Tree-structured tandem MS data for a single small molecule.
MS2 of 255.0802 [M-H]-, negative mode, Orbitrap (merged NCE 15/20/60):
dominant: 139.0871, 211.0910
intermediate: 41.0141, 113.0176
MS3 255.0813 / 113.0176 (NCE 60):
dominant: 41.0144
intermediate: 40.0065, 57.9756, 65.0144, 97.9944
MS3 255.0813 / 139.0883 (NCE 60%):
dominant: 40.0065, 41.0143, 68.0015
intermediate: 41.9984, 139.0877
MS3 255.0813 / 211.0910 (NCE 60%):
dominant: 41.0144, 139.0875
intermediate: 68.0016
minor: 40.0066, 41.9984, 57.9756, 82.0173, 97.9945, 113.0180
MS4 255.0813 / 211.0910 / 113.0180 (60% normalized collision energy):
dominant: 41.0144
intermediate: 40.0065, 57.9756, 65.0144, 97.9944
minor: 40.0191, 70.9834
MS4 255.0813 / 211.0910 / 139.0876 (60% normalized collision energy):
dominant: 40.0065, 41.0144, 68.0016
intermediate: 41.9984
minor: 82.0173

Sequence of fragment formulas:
C11H15N2O3S-, minus C7H10O3 gives C4H5N2S-
C11H15N2O3S-, minus CO2 gives C10H15N2OS-, minus C6H10O gives C4H5N2S-
FORMULA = C11H16N2O3S
SMILES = OC(=O)Cc1csc(NC(=O)CC(C)(C)C)n1
